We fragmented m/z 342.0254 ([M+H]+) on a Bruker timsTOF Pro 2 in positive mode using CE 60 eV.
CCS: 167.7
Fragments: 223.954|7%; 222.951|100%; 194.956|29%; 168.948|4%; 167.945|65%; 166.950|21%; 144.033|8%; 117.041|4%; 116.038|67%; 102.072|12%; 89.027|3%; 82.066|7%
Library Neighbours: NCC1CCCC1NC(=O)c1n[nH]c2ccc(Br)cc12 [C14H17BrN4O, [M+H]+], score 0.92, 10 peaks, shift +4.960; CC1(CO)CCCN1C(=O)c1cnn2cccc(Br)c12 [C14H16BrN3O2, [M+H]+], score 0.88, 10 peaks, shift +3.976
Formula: C13H13BrFN3O2
Fragments: 194.956 C7H4BrN2+; 102.072 C5H9FN+; 89.027 C3H4FNO+; 82.066 C5H8N+
Smiles: O=C(c1n[nH]c2ccc(Br)cc12)N1CC(F)CC1CO
